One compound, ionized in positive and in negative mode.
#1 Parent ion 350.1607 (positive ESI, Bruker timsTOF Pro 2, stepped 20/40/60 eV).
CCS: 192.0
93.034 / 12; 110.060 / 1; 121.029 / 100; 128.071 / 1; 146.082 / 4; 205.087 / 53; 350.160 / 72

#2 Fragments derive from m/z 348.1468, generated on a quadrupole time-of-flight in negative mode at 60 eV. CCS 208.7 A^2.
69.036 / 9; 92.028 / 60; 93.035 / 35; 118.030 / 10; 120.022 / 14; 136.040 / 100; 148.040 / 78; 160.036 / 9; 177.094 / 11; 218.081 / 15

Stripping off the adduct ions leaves 349.1534 from 350.1607 as [M+H]+; 349.1541 from 348.1468 as [M-H]-.
Question: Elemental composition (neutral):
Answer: C18H23NO6
Question: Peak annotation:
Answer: from the [M-H]- precursor, 148.040 C8H6NO2-, 136.040 C7H6NO2-, 120.022 C7H4O2-, 93.035 C6H5O-, 92.028 C6H4O-
Question: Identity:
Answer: 4-hydroxy-1-[4-(oxan-4-yloxy)benzoyl]piperidine-4-carboxylic acid
Question: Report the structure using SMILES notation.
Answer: O=C(c1ccc(OC2CCOCC2)cc1)N1CCC(O)(C(=O)O)CC1
